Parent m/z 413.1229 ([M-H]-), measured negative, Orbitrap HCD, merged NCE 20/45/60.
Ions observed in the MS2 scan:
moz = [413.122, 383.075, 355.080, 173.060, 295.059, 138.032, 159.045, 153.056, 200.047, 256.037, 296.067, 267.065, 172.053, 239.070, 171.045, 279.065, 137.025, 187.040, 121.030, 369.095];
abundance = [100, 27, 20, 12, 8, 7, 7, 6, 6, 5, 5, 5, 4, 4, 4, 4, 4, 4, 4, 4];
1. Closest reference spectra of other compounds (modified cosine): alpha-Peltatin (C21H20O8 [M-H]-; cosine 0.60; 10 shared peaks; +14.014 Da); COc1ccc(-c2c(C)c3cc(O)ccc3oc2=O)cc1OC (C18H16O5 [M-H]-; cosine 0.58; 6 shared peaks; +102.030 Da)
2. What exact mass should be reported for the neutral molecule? 414.1315
3. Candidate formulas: C22H22O8 (-3.1 ppm), C18H23F5O3S (+3.3 ppm), C9H20F5N8O3P (-3.5 ppm); 98 CHNOPSFCl formulas within 5 ppm
4. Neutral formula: C22H22O8
5. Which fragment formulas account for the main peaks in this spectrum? 383.075 C20H15O8-; 355.080 C19H15O7-; 173.060 C11H9O2-
6. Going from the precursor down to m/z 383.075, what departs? C2H6
7. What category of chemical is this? Lignans, neolignans and related compounds / Lignan lactones
8. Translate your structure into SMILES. COc1cc(C2c3cc4c(c(O)c3CC3COC(=O)C32)OCO4)cc(OC)c1OC
9. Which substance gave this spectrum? beta-Peltatin
10. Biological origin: Podophyllum peltatum, Sinopodophyllum hexandrum, Linum flavum, Linum capitatum and 28 more
